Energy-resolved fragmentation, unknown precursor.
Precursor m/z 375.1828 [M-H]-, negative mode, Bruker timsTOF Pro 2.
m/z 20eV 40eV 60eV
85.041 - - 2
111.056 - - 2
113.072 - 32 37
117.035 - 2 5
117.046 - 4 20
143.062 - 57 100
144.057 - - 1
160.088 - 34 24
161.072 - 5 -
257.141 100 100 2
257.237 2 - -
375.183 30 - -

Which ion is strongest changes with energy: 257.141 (C14H17N4O-) at the low end, 143.062 (C9H7N2-) at the high end.
Q: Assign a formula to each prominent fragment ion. 257.141 C14H17N4O-, 160.088 C9H10N3-, 143.062 C9H7N2-, 117.046 C7H5N2-, 113.072 C5H9N2O-. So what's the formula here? C22H24N4O2. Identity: N-[1-(1H-1,3-benzodiazol-2-yl)ethyl]-1-(2-phenylacetyl)pyrrolidine-2-carboxamide. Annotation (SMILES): CC(NC(=O)C1CCCN1C(=O)Cc1ccccc1)c1nc2ccccc2[nH]1.
